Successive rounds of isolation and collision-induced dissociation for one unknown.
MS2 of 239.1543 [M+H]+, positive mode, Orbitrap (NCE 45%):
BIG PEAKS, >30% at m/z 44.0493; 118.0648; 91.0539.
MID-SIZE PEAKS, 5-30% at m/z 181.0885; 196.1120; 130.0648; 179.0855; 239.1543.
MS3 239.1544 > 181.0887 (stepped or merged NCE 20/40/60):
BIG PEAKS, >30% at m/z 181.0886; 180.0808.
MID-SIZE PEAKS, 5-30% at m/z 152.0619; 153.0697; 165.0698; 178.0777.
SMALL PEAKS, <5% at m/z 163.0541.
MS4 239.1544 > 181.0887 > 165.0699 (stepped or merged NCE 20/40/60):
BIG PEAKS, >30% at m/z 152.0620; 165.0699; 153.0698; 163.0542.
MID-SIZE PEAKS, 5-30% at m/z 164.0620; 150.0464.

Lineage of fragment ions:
C16H19N2+ -(C3H8N)-> C13H11N+ -(H2N)-> C13H9+
FORMULA: C16H18N2
CLASS: Tetrahydroisoquinolines / 4-phenyltetrahydroisoquinolines
SMILES: CN1Cc2c(N)cccc2C(c2ccccc2)C1
NAME: Nomifensine
